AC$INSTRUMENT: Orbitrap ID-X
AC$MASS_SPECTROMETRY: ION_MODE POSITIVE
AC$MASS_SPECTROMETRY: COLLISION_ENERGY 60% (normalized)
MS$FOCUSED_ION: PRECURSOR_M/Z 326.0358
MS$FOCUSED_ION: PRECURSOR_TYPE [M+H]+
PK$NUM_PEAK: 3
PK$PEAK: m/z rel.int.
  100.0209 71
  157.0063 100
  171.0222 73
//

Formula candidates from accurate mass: C13H12ClN3O3S (-0.8 ppm), C13H9ClF5NO (-2.3 ppm), C10H7N5O8 (-2.9 ppm); 47 CHNOPSFCl formulas within 5 ppm. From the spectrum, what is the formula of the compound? C13H12ClN3O3S. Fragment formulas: 171.0222 C6H7N2O2S+; 157.0063 C5H5N2O2S+. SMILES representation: O=C(CSCc1cc(=O)[nH]c(=O)[nH]1)Nc1ccc(Cl)cc1.
